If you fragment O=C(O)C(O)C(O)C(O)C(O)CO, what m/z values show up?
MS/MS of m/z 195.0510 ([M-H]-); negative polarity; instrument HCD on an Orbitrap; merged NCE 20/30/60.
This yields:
57.034 0.10 (C3H5O-)
59.013 0.25 (C2H3O2-)
75.008 0.94 (C2H3O3-)
85.029 0.08 (C4H5O2-)
87.008 0.16 (C3H3O3-)
99.008 0.24 (C4H3O3-)
129.019 0.61 (C5H5O4-)
195.051 1.00 (C6H11O7-)
